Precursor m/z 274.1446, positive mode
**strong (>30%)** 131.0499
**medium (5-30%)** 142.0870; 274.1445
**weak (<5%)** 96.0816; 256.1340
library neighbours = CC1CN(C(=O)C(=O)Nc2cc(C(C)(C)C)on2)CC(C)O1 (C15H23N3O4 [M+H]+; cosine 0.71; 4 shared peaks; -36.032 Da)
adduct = [M+H]+
candidate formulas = C13H20FNO4 (-1.1 ppm), C16H19NO3 (+3.0 ppm), C10H21F2NO5 (-5.3 ppm), C10H20N5O2P (+6.8 ppm), C9H16FN7O2 (+8.7 ppm); 14 CHNOPSFCl formulas within 10 ppm
formula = C16H19NO3
groups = carboxylic acid; tertiary amine; benzene ring; pyrrolidine; furan
smiles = CC1CN(Cc2coc3ccccc23)CC1(C)C(=O)O
instrument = Bruker timsTOF Pro 2
collision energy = 20 eV
ccs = 163.0
